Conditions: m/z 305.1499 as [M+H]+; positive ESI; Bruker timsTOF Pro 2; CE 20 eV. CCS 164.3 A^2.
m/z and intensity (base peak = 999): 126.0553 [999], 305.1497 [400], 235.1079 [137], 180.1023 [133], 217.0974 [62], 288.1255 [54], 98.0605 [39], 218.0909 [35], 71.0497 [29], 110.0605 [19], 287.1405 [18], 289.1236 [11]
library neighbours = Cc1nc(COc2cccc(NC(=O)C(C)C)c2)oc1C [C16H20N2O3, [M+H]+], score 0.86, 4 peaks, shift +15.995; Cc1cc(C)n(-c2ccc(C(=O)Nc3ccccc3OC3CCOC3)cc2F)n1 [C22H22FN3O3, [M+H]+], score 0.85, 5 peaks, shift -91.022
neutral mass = 304.1423
candidate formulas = C8H22ClFN6O3 (+0.1 ppm), C16H20N2O4 (+1.0 ppm), C14H22F2N2OS (+1.8 ppm), C13H21FN2O5 (-2.7 ppm), C14H17FN6O (-7.1 ppm); 29 CHNOPSFCl formulas within 10 ppm
formula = C16H20N2O4
rdbe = 8
groups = amide, lactam, benzene ring
smiles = O=C1CC(C(=O)Nc2ccccc2OC2CCOC2)CCN1
